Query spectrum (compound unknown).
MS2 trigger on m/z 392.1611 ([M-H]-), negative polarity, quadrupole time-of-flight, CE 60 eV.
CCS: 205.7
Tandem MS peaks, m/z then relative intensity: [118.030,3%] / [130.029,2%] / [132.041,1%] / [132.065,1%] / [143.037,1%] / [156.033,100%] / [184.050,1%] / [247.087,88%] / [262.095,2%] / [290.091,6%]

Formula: C22H23N3O4
Smiles: C1OCCOC1C(=O)Nc1cc(-c2ccc(OC)cc2)nn1-c1cccc(C)c1
